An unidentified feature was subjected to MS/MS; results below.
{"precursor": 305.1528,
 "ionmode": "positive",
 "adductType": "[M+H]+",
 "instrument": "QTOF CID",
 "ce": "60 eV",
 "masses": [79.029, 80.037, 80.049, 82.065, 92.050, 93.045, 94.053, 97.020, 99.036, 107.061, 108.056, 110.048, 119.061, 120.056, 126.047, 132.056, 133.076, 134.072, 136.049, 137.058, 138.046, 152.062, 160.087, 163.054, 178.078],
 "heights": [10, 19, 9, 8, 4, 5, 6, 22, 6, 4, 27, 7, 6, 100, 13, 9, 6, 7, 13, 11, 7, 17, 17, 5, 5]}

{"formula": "C14H17FN6O", "groups": "methoxy, aniline nitrogen, pyrrolidine, pyrimidine, aryl fluoride", "smiles": "COC1CC(CNc2ncc(F)cn2)N(c2ccncn2)C1"}
